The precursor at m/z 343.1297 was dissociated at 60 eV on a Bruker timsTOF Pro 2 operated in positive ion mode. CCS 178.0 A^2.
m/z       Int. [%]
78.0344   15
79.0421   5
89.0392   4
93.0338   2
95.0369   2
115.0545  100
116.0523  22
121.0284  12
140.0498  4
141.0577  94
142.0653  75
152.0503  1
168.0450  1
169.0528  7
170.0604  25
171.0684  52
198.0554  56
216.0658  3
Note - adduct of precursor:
[M+H]+
Best-fit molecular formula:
C18H18N2O5
Give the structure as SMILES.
O=C(O)CC1COCCN1C(=O)c1ccc(Oc2cccnc2)cc1
Which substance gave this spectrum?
2-{4-[4-(pyridin-3-yloxy)benzoyl]morpholin-3-yl}acetic acid
